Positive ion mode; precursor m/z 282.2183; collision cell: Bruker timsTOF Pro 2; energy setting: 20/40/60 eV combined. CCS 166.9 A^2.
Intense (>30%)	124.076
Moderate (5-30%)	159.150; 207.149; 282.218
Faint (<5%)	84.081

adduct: [M+H]+
formula: C15H27N3O2
precursor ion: C15H28N3O2+
fragments: 207.149 C12H19N2O+; 159.150 C8H19N2O+; 124.076 C7H10NO+
smiles: C(O)CN(C)C1CCN(Cc2oc(CC)nc2C)CC1
